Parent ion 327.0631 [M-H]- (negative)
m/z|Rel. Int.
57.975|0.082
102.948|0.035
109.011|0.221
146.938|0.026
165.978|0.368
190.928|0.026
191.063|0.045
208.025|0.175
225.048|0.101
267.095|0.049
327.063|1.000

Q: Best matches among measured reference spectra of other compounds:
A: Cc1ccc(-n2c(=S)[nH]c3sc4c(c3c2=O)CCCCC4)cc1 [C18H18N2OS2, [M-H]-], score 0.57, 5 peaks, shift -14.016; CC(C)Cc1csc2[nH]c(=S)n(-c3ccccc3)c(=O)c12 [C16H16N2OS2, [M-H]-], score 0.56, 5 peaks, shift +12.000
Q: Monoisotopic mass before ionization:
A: 328.0704
Q: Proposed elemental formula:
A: C17H16N2OS2
Q: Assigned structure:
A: CC1CCc2sc3nc(S)n(-c4ccccc4)c(=O)c3c2C1
Q: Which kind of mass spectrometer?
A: Orbitrap ID-X
Q: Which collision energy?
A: NCE 20/45/60 merged
